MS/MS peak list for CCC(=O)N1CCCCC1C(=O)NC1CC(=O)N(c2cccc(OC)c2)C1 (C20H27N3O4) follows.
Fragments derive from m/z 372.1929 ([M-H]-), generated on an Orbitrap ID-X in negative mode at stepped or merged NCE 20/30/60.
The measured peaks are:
{41.9981(0.133) CNO-, 127.0871(0.663) C6H11N2O-, 165.1028(0.180) C9H13N2O-, 166.0867(0.080) C9H12NO2-, 173.0475(0.132) C10H7NO2-, 183.1133(0.130) C9H15N2O2-, 188.0711(0.493) C11H10NO2-, 199.1084(0.062) C9H15N2O3-, 316.1664(1.000) C17H22N3O3-, 372.1927(0.695) C20H26N3O4-}
